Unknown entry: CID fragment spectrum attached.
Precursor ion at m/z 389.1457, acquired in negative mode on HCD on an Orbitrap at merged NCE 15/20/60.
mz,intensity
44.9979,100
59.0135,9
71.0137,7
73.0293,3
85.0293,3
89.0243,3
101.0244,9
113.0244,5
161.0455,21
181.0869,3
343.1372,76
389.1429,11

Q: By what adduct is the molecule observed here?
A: [M+HCOO]-
Q: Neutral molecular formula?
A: C16H24O8
Q: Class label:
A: Carbohydrates and carbohydrate conjugates
Q: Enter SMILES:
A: COc1ccc(C(O)C(C)OC2OC(CO)C(O)C(O)C2O)cc1
Q: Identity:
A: (-)-erythro-Anethole glycol 2-glucoside
